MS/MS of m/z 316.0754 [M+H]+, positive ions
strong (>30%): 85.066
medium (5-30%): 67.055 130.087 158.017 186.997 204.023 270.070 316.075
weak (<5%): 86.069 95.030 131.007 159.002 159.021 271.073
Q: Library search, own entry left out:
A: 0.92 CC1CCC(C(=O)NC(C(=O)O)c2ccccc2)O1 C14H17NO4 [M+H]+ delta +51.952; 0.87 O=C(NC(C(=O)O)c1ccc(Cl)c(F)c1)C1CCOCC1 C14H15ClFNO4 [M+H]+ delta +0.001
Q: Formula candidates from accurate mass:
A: C13H7F2N7O (+0.3 ppm), C15H10F5NO (-0.4 ppm), C14H15ClFNO4 (+2.4 ppm), C9H13ClF3N5O2 (-9.1 ppm); 62 CHNOPSFCl formulas within 10 ppm
Q: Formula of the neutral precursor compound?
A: C14H15ClFNO4
Q: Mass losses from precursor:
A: CH2O2 (formic acid (or H2O + CO)) to 270.070
Q: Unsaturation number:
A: 7
Q: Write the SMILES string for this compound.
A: O=C(NC(C(=O)O)c1ccc(Cl)c(F)c1)C1CCCCO1
Q: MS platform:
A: Bruker timsTOF Pro 2
Q: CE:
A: 20/40/60 eV combined
Q: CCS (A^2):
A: 171.9
